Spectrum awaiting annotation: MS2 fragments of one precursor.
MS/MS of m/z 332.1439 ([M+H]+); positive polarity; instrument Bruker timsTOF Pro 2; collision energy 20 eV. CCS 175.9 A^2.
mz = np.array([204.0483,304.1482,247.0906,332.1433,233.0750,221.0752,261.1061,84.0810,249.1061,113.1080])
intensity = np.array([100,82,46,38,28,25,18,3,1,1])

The [M+H]+ assignment implies a neutral mass of 332.1439 - 1.0073 = 331.1366 Da.
Candidates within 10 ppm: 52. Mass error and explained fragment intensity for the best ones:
C12H16F3N7O -0.7 ppm, 100%
C11H20F3N3O5 +3.4 ppm, 100%
C17H21N3O2S +3.6 ppm, 100%
C13H21N3O7 -4.0 ppm, 100%
No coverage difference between C17H21N3O2S and C13H21N3O7 was observed; formula = C17H21N3O2S (+3.6 ppm, RDBE 9).
Candidate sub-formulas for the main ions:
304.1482 C16H22N3OS+, loss of carbon monoxide (CO)
261.1061 C14H17N2OS+, loss of C3H5NO
247.0906 C13H15N2OS+, loss of C4H7NO
233.0750 C12H13N2OS+, loss of C5H9NO
221.0752 C11H13N2OS+, loss of C6H9NO
204.0483 C11H10NOS+, loss of C6H12N2O
84.0810 C5H10N+, loss of C12H12N2O2S
Fragment-to-structure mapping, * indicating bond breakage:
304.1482 *NCCCN(Cc1csc(-c2ccc(OC)cc2)n1)C(*)C
233.0750 *CN(*)Cc1csc(-c2ccc(OC)cc2)n1
221.0752 *N(*)Cc1csc(-c2ccc(OC)cc2)n1
204.0483 *Cc1csc(-c2ccc(OC)cc2)n1
Pretty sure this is 4-{[2-(4-methoxyphenyl)-1,3-thiazol-4-yl]methyl}-3-methyl-1,4-diazepan-2-one, C17H21N3O2S, SMILES COc1ccc(-c2nc(CN3CCCNC(=O)C3C)cs2)cc1.
